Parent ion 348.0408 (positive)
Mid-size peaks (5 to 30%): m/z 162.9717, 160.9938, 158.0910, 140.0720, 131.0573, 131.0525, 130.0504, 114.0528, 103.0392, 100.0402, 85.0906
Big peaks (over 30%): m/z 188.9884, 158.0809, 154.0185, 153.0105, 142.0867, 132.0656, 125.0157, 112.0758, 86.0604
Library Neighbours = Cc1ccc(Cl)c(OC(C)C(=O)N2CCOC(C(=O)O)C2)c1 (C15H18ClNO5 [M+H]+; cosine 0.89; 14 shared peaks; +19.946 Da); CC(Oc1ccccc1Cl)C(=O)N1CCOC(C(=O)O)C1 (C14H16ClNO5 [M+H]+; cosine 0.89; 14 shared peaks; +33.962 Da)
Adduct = [M+H]+
Formula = C14H15Cl2NO5
Fragments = 188.9884 C8H7Cl2O+; 158.0809 C7H12NO3+; 153.0105 C8H6ClO+; 142.0867 C7H12NO2+; 132.0656 C5H10NO3+; 125.0157 C7H6Cl+; 112.0758 C6H10NO+; 86.0604 C4H8NO+
Smiles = CC(Oc1cccc(Cl)c1Cl)C(=O)N1CCOC(C(=O)O)C1
Instrument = Bruker timsTOF Pro 2
Collision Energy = 40 eV
Ccs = 171.6
